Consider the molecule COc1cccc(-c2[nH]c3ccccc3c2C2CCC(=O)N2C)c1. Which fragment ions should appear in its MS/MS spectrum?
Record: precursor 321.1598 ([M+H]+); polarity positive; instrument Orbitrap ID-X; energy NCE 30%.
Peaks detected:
mz = 176.093 247.099 248.107 262.122 290.117 321.158
intensity = 9 8 25 44 100 11
